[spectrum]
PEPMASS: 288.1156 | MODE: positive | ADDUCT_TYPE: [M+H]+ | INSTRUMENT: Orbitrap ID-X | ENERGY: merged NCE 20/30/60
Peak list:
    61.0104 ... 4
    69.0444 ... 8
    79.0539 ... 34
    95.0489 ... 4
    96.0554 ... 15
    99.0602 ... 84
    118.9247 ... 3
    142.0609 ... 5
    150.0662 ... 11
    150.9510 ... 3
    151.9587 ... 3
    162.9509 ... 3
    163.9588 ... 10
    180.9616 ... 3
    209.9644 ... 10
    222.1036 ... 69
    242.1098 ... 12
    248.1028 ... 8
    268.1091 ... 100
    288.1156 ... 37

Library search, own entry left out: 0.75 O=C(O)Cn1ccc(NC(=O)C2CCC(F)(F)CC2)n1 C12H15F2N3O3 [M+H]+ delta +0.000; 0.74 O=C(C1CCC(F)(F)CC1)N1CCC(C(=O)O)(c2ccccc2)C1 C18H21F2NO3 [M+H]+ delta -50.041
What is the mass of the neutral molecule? 287.1081
Possible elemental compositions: C12H15F2N3O3 (+0.6 ppm), C10H17F4N3S (+1.4 ppm), C14H19ClFNO2 (-1.8 ppm), C15H17N3OS (-3.2 ppm), C9H22ClN3O3S (+4.5 ppm); 15 CHNOPSFCl formulas within 5 ppm
Formula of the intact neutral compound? C12H15F2N3O3
Peak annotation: 268.1091 C12H15FN3O3+, 222.1036 C11H13FN3O+, 99.0602 C6H8F+, 96.0554 C4H6N3+, 79.0539 C6H7+
Which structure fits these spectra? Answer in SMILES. O=C(O)Cn1cc(NC(=O)C2CCC(F)(F)CC2)cn1
